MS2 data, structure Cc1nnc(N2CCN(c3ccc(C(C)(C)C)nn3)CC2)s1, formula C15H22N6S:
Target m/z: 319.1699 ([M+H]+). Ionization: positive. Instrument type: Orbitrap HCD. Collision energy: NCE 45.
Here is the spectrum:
dominant (> 30 %): 178.1340 [C10H16N3+],204.1498 [C12H18N3+]
intermediate (5–30 %): 95.0851,142.0433 [C5H8N3S+],163.1105 [C9H13N3+],168.0592 [C7H10N3S+],180.9841,189.1259 [C11H15N3+],319.1710 [C15H23N6S+]
